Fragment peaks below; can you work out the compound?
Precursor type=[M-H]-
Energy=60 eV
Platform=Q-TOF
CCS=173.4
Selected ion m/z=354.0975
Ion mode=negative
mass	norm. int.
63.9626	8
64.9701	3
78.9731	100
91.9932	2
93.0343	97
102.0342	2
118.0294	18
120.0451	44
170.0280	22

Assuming [M-H]-, what neutral mass results? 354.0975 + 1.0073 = 355.1048 Da.
Within 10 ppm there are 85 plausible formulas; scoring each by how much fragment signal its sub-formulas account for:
C20H18FNO2S +1.5 ppm, 100%
C17H19F2NO3S -1.7 ppm, 100%
C12H17N7O4S -4.2 ppm, 100%
Fragments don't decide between C17H19F2NO3S and C12H17N7O4S here. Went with C17H19F2NO3S (-1.7 ppm, RDBE 8).
Product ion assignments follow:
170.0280 C7H8NO2S-, loss of C10H10F2O
93.0343 C6H5O-, loss of C11H13F2NO2S
78.9731 HNO2S-, loss of C17H17F2O
63.9626 O2S-, loss of C17H18F2NO
Which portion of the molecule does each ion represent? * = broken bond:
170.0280 *NS(=O)(=O)Cc1ccccc1
93.0343 *Oc1ccccc1*
78.9731 *NS(*)(=O)=O
Everything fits c1ccc(OC(F)F)c(C(CC)NS(=O)(=O)Cc2ccccc2)c1, a C17H19F2NO3S molecule.
